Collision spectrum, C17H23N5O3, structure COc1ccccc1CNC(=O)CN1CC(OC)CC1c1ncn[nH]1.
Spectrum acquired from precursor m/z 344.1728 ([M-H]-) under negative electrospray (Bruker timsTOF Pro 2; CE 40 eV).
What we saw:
strong (>30%): 147.068 [C7H7N4-] 179.094 [C8H11N4O-]
medium (5-30%): 118.041 [C6H4N3-] 120.057 [C6H6N3-] 122.036 [C5H4N3O-] 122.061 [C7H8NO-] 133.052 [C6H5N4-] 145.052 [C7H5N4-]
Ion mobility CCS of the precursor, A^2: 181.1
